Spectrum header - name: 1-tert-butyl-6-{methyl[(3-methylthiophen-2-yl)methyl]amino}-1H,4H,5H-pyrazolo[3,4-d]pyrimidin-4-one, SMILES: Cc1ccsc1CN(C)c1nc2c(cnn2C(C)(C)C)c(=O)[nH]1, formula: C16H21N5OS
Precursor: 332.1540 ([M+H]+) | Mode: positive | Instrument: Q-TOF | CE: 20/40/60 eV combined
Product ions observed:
mz = [77.0393,110.0356,111.0268,122.0353,135.0306,149.0461,166.0728,178.0729,234.1356,276.0927,332.1545]
intensity = [4,2,100,5,4,2,9,12,4,54,3]
